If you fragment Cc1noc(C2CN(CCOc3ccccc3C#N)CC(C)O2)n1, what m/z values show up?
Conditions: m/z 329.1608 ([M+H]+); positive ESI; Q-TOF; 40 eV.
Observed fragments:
dominant (30-100%):
215.1187 [C13H15N2O+], 217.1345 [C13H17N2O+], 146.0611 [C9H8NO+], 175.0874 [C10H11N2O+], 82.0655 [C5H8N+]
intermediate (5-30%):
245.1295 [C14H17N2O2+], 189.1030 [C11H13N2O+], 227.1186 [C14H15N2O+], 97.0888 [C6H11N+], 99.0686, 84.0812 [C5H10N+], 96.0813 [C6H10N+], 108.0813 [C7H10N+], 119.0497 [C8H7O+]
CCS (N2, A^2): 180.3
